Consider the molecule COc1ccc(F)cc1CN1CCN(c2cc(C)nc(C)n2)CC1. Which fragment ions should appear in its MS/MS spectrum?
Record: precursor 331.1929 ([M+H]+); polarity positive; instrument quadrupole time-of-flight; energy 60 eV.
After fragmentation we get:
up to 5%: 82.054 [C4H6N2+]	139.056 [C8H8FO+]	81.058	163.100
5 to 30%: 191.130	164.119	107.061 [C6H7N2+]	125.040 [C7H6FO+]	124.088	95.061	148.088	138.102 [C7H12N3+]	83.030 [C5H4F+]	80.050	122.084
over 30%: 136.087 [C7H10N3+]	108.069 [C6H8N2+]	150.103	109.045 [C7H6F+]
Ion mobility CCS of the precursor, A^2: 186.6
